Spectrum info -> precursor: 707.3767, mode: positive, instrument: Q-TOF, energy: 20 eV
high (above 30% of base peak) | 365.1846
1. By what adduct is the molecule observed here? [2M+Na]+
2. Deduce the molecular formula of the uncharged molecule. C20H26N2O3
3. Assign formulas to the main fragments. 365.1846 C20H26N2NaO3+
